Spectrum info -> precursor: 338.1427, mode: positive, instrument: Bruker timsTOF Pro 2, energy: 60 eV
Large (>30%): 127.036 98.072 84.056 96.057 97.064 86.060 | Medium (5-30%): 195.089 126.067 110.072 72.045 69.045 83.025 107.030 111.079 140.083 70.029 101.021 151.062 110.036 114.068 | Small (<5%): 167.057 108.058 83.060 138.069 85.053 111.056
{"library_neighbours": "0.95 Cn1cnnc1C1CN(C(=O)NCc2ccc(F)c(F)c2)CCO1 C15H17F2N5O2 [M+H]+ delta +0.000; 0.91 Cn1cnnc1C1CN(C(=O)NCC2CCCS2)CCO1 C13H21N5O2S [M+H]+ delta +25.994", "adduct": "[M+H]+", "formula": "C15H17F2N5O2", "groups": "urea; benzene ring; morpholine; aryl fluoride", "name": "N-[(2,5-difluorophenyl)methyl]-2-(4-methyl-4H-1,2,4-triazol-3-yl)morpholine-4-carboxamide", "smiles": "Cn1cnnc1C1CN(C(=O)NCc2cc(F)ccc2F)CCO1"}
